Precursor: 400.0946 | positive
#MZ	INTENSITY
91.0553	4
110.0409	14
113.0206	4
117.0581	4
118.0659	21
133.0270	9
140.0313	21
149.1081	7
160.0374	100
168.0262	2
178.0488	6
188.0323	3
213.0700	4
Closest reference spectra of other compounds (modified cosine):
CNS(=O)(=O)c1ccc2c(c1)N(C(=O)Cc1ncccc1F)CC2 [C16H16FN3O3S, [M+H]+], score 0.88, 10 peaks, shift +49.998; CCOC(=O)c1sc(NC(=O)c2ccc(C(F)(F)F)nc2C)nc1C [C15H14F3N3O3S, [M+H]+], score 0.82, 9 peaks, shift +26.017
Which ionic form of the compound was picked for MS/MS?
[M+H]+
Based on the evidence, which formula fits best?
C17H16F3N3O3S
What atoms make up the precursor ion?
C17H17F3N3O3S+
Fragment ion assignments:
160.0374 C7H5F3N+
Please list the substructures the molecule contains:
amide; sulfonamide; benzene ring; pyridine; trifluoromethyl
Structure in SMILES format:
c1cc(S(=O)(=O)NC)cc2c1CCN2C(=O)Cc1cccc(C(F)(F)F)n1
Which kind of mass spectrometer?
Bruker timsTOF Pro 2
Collision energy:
60 eV
Collision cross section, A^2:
191.0
